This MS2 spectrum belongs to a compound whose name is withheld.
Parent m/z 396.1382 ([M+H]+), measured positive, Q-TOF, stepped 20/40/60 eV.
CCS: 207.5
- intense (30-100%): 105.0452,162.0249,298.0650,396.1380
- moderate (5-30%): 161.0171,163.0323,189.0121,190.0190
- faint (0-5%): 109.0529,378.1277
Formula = C21H21N3O3S
Smiles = c1(OC2CCCCC2O)ccc(NC(=O)c2cnc(-c3ccncc3)s2)cc1
